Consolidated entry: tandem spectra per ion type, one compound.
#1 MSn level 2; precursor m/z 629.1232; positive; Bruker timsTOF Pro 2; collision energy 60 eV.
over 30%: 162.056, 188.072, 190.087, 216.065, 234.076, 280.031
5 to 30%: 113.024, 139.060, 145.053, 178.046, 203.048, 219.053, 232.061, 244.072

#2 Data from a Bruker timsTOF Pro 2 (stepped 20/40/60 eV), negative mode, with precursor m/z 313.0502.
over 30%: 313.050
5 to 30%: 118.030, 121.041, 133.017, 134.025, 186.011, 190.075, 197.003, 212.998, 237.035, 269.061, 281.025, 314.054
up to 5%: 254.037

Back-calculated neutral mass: 314.0580 from 629.1232 as [2M+H]+, 314.0575 from 313.0502 as [M-H]-.
Chemical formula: C12H14N2O6S
Key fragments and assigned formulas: from the [M-H]- precursor, 281.025 C11H9N2O5S-, 269.061 C11H13N2O4S-, 237.035 C10H9N2O3S-, 212.998 C7H5N2O4S-, 186.011 C6H6N2O3S-
SMILES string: COc1ccc(S(N)(=O)=O)cc1NC(=O)C1CC1C(=O)O
